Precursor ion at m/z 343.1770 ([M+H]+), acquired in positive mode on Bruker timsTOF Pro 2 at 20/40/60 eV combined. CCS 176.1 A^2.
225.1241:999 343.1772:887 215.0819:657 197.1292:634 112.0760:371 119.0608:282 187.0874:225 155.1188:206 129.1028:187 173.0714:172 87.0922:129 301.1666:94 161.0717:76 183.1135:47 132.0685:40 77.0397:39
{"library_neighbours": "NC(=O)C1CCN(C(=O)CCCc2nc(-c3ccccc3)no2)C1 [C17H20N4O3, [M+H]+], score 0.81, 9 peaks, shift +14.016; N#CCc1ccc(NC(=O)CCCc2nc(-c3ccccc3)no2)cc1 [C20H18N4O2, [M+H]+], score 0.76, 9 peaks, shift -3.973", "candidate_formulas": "C10H24ClFN8O2 (+0.7 ppm), C18H22N4O3 (+1.6 ppm), C16H27N2O4P (-3.3 ppm), C10H26N6O5S (+3.5 ppm), C15H26N4O3S (-8.3 ppm); 49 CHNOPSFCl formulas within 10 ppm", "formula": "C18H22N4O3", "rdbe": "10", "smiles": "c1cccc(-c2noc(CCCC(=O)N3CCN(C(C)=O)CC3)n2)c1", "name": "1-(4-acetylpiperazin-1-yl)-4-(3-phenyl-1,2,4-oxadiazol-5-yl)butan-1-one"}
